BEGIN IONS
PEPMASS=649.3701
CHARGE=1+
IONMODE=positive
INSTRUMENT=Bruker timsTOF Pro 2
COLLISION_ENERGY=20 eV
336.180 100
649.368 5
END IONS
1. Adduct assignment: [2M+Na]+
2. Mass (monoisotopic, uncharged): 313.1903
3. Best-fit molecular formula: C17H23N5O
4. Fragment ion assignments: 336.180 C17H23N5NaO+
